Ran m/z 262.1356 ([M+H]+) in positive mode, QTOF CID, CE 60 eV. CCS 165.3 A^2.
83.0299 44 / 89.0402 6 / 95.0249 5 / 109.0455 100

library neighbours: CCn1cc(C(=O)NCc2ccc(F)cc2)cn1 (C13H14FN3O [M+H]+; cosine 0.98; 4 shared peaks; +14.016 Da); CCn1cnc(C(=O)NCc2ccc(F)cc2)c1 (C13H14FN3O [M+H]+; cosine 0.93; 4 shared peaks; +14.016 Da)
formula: C14H16FN3O
diagnostic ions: 109.0455 = fluorobenzyl
smiles: O=C(NCc1ccc(F)cc1)c1cnn(C(C)C)c1
